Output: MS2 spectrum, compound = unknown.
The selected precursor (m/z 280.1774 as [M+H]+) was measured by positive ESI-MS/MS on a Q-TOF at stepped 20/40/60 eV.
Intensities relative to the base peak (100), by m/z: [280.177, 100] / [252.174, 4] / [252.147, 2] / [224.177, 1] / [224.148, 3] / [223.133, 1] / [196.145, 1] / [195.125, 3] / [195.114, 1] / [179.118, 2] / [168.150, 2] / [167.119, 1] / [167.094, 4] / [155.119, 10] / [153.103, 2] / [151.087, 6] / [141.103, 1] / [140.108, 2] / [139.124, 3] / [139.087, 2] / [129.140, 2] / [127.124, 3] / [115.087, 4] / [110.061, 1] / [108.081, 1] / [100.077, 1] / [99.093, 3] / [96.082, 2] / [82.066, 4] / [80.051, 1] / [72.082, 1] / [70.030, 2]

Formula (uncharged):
C13H21N5O2
Proposed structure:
CCC1C(=O)N(CC)CCN1C(=O)c1cnnn1CC
